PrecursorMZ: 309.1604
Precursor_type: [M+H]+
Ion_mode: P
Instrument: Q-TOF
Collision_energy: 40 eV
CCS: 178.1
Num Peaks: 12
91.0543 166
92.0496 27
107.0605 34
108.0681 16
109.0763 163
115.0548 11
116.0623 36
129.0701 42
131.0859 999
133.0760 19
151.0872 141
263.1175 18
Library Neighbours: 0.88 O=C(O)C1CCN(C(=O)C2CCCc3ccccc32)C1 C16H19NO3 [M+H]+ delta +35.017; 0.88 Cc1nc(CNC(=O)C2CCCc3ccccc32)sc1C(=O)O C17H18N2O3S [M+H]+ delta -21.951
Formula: C19H20N2O2
Fragments: 151.0872 C8H11N2O+; 131.0859 C10H11+; 129.0701 C10H9+; 109.0763 C6H9N2+; 91.0543 C7H7+
Name: N-(4-acetamidophenyl)-1,2,3,4-tetrahydronaphthalene-1-carboxamide
Smiles: CC(=O)Nc1ccc(NC(=O)C2CCCc3ccccc32)cc1
